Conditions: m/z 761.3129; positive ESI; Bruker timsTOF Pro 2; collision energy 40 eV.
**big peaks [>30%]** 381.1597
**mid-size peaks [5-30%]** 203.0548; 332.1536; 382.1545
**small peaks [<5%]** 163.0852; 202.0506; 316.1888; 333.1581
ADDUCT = [2M+H]+
FORMULA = C17H24N4O4S
RDBE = 8
SMILES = CNC(=O)C1CCS(=O)(=O)C12CN(C(=O)NCc1cnc(C)cc1C)C2
